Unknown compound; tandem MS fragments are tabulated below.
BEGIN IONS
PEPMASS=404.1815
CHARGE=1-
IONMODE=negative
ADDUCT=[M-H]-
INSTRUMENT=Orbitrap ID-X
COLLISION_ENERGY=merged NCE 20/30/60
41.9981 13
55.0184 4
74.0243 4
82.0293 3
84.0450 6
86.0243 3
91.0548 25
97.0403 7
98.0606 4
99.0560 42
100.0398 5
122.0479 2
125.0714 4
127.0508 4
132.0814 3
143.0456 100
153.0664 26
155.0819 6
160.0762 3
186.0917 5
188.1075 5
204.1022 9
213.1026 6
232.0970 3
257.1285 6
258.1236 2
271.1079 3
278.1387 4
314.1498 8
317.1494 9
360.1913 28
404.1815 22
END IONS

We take [M-H]-, so the intact neutral weighs 404.1815 + 1.0073 = 405.1888 Da.
Even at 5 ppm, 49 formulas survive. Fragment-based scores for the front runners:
C14H28N7O5P -0.4 ppm, 98%
C15H28ClN7O4 -0.9 ppm, 93%
C18H29F2N3O3S -2.5 ppm, 93%
C20H27N3O6 -3.0 ppm, 100%
Best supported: C20H27N3O6, mass error -3.0 ppm, RDBE 9.
My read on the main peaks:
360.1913 C19H26N3O4-, loss of carbon dioxide (CO2)
153.0664 C7H9N2O2-, loss of C13H17NO4
143.0456 C5H7N2O3-, loss of C15H19NO3
99.0560 C4H7N2O-, loss of C16H19NO5
91.0548 C7H7-, loss of C13H19N3O6
Assign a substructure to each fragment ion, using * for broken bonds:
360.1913 *C1CN(C)C(=O)N1C(=O)C(C)NC(CCc1ccccc1)C(=O)OCC
153.0664 *C(C)C(=O)N1C(=O)N(C)CC1*
143.0456 *N1C(=O)N(C)CC1C(=O)O
99.0560 *C1CN(C)C(=O)N1*
These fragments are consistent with imidapril, C20H27N3O6 (CCOC(=O)C(CCc1ccccc1)NC(C)C(=O)N1C(=O)N(C)CC1C(=O)O).
Ontology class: Organic acids and derivatives > Carboxylic acids and derivatives > Amino acids, peptides, and analogues
